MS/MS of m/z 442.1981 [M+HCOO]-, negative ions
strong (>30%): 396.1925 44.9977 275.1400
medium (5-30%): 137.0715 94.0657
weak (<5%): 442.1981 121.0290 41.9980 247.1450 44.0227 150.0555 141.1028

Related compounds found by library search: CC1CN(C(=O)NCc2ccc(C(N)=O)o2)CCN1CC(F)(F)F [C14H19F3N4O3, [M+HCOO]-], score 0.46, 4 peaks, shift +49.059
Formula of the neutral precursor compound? C22H27N3O4
Which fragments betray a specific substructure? 41.9980 = cyanate
Enter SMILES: Cc1cc(C)c(C(=O)N2CCC(CC(=O)NCc3ccc4c(c3)OCO4)CC2)[nH]1
Compound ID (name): N-[(2H-1,3-BENZODIOXOL-5-YL)METHYL]-2-[1-(3,5-DIMETHYL-1H-PYRROLE-2-CARBONYL)PIPERIDIN-4-YL]ACETAMIDE
Instrument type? Orbitrap ID-X
Which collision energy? stepped or merged NCE 15/20/60
